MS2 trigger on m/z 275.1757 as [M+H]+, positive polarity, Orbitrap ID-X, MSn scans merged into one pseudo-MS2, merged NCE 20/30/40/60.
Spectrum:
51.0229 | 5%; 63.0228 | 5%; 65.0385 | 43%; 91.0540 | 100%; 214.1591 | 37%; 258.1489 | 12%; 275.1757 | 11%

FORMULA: C16H22N2O2
FRAGMENTS: 214.1591 C15H20N+; 91.0540 C7H7+; 65.0385 C5H5+
DIAGNOSTIC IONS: 91.0540 = benzyl/tropylium
SMILES: NC12CCCC(NC(=O)OCc3ccccc3)(CC1)C2
